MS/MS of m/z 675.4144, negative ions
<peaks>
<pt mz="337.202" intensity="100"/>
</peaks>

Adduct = [2M-H]-
Neutral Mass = 338.2107
Formula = C20H26N4O
Fragments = 337.202 C20H25N4O-
Instrument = Bruker timsTOF Pro 2
Collision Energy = 40 eV
Ccs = 281.1
